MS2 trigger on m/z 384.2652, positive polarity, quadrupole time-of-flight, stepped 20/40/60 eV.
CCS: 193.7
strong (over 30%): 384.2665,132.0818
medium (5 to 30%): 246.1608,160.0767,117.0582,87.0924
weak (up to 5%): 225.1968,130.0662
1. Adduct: [M+H]+
2. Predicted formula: C23H33N3O2
3. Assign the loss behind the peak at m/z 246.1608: C9H14O
4. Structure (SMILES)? O=C(CCC1CCCCC1)N1CCN(C(=O)C2CCCc3cccnc32)CC1
